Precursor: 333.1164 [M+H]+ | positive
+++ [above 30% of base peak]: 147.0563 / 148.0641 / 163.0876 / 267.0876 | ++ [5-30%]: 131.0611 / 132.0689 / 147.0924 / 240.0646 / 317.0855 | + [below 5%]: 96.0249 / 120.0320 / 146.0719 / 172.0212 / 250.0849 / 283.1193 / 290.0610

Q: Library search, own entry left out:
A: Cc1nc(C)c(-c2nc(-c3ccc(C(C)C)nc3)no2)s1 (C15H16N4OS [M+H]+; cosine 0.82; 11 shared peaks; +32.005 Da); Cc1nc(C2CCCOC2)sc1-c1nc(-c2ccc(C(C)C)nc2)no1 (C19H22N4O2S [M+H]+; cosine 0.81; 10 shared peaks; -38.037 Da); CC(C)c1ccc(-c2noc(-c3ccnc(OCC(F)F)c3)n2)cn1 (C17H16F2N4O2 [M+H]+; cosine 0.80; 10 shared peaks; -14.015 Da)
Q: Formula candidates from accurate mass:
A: C16H14F2N4O2 (+1.9 ppm), C19H13FN4O (+5.4 ppm), C11H17FN6O3S (+7.3 ppm); 74 CHNOPSFCl formulas within 10 ppm
Q: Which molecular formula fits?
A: C16H14F2N4O2
Q: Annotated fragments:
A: 317.0855 C15H11F2N4O2+; 290.0610 C13H8F2N4O2+; 283.1193 C15H15N4O2+; 267.0876 C14H11N4O2+; 96.0249 C5H3FN+
Q: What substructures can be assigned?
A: pyridine
Q: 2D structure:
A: CC(C)c1ccc(-c2noc(-c3ccnc(OC(F)F)c3)n2)cn1
Q: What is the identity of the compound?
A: 5-{5-[2-(difluoromethoxy)pyridin-4-yl]-1,2,4-oxadiazol-3-yl}-2-(propan-2-yl)pyridine
Q: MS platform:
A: Bruker timsTOF Pro 2
Q: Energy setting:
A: 60 eV
Q: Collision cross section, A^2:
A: 183.7
